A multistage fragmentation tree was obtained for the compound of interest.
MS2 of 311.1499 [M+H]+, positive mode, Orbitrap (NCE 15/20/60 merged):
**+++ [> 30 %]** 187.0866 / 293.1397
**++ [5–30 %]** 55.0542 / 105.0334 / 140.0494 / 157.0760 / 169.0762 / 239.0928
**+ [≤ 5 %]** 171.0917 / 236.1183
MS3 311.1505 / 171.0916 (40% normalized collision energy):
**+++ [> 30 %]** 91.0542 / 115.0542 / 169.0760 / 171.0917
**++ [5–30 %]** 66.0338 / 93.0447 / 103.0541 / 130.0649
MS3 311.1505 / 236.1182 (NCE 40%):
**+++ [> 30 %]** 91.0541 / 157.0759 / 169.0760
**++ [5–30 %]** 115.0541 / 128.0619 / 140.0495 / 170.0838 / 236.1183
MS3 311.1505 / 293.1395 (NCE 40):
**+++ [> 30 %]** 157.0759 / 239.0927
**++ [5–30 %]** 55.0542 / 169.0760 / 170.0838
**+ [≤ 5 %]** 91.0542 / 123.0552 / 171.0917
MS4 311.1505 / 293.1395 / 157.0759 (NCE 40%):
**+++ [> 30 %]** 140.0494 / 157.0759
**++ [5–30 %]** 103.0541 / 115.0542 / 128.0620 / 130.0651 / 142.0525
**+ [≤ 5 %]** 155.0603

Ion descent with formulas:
C17H19N4O2+, minus C6H8N2O2 gives C11H11N2+
C17H19N4O2+, minus H2O gives C17H17N4O+, minus C7H8N2O gives C10H9N2+
1. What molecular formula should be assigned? C17H18N4O2
2. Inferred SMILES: OC(c1ccccc1)c1cnn(Cc2nc(CC3CC3)no2)c1
